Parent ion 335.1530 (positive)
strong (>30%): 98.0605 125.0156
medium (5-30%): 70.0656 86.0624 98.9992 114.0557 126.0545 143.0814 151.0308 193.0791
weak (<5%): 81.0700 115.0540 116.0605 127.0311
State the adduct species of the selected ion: [M+H]+
Formulas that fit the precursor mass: C18H23ClN2O2 (+2.7 ppm), C24H18N2 (-3.8 ppm), C13H20F6N2O (-6.8 ppm), C14H27N2O3PS (-6.8 ppm); 54 CHNOPSFCl formulas within 10 ppm
Elemental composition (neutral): C18H23ClN2O2
Connectivity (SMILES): O=C1CCC(C(=O)NC2CCCC(c3cccc(Cl)c3)C2)CN1
Name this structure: N-[3-(3-chlorophenyl)cyclohexyl]-6-oxopiperidine-3-carboxamide
Which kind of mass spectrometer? Bruker timsTOF Pro 2
Energy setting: 40 eV
Collision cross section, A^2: 188.0
